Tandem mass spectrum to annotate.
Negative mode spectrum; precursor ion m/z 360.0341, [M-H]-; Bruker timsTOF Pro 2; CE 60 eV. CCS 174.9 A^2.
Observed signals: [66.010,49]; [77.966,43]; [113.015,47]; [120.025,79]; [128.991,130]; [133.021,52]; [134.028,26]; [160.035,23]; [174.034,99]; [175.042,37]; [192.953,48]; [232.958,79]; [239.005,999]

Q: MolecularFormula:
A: C12H13ClFN5O3S
Q: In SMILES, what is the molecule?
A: CN(C)C(=O)Cn1cnc(NS(=O)(=O)c2ccc(F)cc2Cl)n1
